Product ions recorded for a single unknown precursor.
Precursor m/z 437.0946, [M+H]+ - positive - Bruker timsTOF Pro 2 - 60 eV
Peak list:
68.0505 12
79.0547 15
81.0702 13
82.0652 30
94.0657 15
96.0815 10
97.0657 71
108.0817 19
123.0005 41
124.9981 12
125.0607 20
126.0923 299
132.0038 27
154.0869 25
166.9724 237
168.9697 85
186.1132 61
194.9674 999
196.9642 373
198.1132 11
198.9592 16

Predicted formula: C20H21ClN2O5S. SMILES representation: C1N(C(=O)CNC(=O)c2sc3ccccc3c2Cl)CC2COCCC12C(=O)OC.
